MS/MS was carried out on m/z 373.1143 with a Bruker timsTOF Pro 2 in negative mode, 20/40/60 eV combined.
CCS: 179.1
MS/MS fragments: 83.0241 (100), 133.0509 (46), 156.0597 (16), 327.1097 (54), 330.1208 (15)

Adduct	[M+HCOO]-
Formula	C14H15F3N4O2
Smiles	Cc1nc(CNC(=O)NC(Cc2ccccc2)C(F)(F)F)no1
